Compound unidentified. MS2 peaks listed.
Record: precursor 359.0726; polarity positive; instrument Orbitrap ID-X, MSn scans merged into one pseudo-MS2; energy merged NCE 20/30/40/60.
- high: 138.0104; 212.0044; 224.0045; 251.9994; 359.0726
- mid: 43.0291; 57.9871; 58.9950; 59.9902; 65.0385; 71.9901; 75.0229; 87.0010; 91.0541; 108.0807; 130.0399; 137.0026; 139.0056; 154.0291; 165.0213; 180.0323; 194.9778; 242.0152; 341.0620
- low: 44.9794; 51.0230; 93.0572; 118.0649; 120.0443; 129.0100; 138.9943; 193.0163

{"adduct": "[M+H]+", "formula": "C17H15ClN4OS", "groups": "amide; thioether; benzene ring; aryl chloride", "smiles": "Cc1ccccc1NC(=O)CSc1n[nH]c(-c2ccc(Cl)cc2)n1"}
